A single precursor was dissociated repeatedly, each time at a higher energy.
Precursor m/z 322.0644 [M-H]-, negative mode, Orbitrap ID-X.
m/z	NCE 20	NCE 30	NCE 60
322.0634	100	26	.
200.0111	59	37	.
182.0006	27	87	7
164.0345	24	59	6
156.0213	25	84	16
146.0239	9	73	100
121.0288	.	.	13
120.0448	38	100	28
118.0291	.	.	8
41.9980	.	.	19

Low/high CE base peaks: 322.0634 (C16H14ClFNO3-) / 146.0239 (C8H4NO2-).
Question: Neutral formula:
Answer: C16H15ClFNO3
Question: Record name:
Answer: 4-FLUOROPHENETHYL 4-CHLORO-3-HYDROXYBENZYLCARBAMATE
Question: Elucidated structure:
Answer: O=C(NCc1ccc(Cl)c(O)c1)OCCc1ccc(F)cc1
